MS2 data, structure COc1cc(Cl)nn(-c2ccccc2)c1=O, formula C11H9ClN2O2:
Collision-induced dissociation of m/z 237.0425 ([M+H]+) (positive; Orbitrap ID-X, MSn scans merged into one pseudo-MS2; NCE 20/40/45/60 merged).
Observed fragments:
[237.042, 100], [201.066, 5], [169.040, 5], [158.047, 17], [134.060, 3], [130.052, 6], [119.037, 11], [118.005, 3], [103.042, 11], [95.049, 11], [91.042, 8], [78.994, 3], [77.038, 3], [76.031, 3], [68.013, 13], [65.038, 7], [63.023, 3], [51.023, 3], [50.015, 3]
